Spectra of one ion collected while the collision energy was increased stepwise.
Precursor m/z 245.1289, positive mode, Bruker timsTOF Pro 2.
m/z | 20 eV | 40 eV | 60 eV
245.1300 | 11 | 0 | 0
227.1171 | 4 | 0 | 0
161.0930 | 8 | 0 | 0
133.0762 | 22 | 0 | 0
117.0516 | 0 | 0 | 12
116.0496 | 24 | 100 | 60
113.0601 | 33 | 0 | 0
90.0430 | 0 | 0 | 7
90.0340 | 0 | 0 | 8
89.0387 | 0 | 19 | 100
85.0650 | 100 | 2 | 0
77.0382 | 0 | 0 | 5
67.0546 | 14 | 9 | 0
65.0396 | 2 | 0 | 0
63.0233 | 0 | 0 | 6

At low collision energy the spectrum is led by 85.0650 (C5H9O+); at high energy, 89.0387 (C7H5+) takes over.
ADDUCT	[M+H]+
FRAGMENTS	133.0762 C8H9N2+; 116.0496 C8H6N+; 113.0601 C6H9O2+; 89.0387 C7H5+; 85.0650 C5H9O+; 67.0546 C5H7+
FORMULA	C14H16N2O2
SMILES	C1COCCC1C(=O)NCc1ccc(C#N)cc1
NAME	N-[(4-cyanophenyl)methyl]oxane-4-carboxamide
